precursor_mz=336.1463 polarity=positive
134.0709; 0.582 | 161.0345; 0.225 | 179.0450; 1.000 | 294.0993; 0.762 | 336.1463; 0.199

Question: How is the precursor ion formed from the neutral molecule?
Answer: [M+H]+
Question: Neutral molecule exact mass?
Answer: 335.1382
Question: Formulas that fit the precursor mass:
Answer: C15H26FNO2S2 (+0.4 ppm), C12H23Cl2N7 (-0.5 ppm), C18H17N5O2 (+2.4 ppm); 26 CHNOPSFCl formulas within 5 ppm
Question: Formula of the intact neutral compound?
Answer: C18H17N5O2
Question: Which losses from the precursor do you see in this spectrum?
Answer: C3H6 (propene) to 294.0993
Question: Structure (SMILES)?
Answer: CC(C)n1ncc2ccc(NC(=O)c3cc(-c4ccco4)[nH]n3)cc21
Question: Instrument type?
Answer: Orbitrap ID-X
Question: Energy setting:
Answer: 30% (normalized)
